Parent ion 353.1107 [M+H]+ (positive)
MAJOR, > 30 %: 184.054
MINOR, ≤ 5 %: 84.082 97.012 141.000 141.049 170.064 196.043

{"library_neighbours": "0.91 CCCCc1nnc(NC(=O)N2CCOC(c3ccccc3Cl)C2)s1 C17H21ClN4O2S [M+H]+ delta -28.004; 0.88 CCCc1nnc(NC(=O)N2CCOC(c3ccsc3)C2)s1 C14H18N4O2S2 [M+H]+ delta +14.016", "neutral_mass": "352.1028", "candidate_formulas": "C15H20N4O2S2 (+1.9 ppm), C17H18ClF5 (+4.8 ppm), C9H20ClF3N6OS (-7.3 ppm); 108 CHNOPSFCl formulas within 10 ppm", "formula": "C15H20N4O2S2", "smiles": "CCCCc1nnc(NC(=O)N2CCOC(c3ccsc3)C2)s1", "instrument": "Bruker timsTOF Pro 2", "collision_energy": "40 eV", "ccs": "189.8"}
